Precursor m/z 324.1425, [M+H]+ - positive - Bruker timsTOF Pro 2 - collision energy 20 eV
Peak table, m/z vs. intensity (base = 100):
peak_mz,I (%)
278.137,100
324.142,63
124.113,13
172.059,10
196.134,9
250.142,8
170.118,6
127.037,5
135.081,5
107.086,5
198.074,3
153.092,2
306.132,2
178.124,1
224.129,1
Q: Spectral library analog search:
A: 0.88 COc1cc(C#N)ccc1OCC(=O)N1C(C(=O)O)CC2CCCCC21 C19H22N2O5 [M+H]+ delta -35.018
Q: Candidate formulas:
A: C14H20F3NO4 (+2.4 ppm), C10H19F2N7OS (+3.8 ppm), C13H18FN7S (+7.4 ppm), C14H26ClNO3S (+9.4 ppm); 39 CHNOPSFCl formulas within 10 ppm
Q: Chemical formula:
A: C14H20F3NO4
Q: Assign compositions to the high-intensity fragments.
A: 278.137 C13H19F3NO2+; 250.142 C12H19F3NO+; 172.059 C5H9F3NO2+; 170.118 C9H16NO2+; 124.113 C8H14N+
Q: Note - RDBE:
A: 4
Q: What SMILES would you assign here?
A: FC(F)(F)COC(C)C(=O)N1C(C(=O)O)CC2CCCCC21
